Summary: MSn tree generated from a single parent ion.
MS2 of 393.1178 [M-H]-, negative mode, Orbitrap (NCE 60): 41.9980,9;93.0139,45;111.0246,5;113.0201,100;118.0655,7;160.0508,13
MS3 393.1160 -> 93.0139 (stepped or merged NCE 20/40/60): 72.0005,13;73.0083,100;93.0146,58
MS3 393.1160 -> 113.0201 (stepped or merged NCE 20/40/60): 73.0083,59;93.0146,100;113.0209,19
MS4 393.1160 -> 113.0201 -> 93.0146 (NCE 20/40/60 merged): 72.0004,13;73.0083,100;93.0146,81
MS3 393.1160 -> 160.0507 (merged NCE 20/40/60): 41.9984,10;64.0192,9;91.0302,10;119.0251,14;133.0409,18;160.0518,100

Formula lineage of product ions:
C21H15F2N4O2- -(C15H13FN4O2)-> C6H2F-
C21H15F2N4O2- -(C15H12N4O2)-> C6H3F2- -(FH)-> C6H2F-
C21H15F2N4O2- -(C13H9F2NO)-> C8H6N3O-
- Assigned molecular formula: C21H16F2N4O2
- Proposed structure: O=C(Nc1ccc(N2CCN(c3ccccc3)C2=O)nc1)c1cc(F)cc(F)c1
- Name: 3,5-DIFLUORO-N-[6-(2-OXO-3-PHENYLIMIDAZOLIDIN-1-YL)PYRIDIN-3-YL]BENZAMIDE
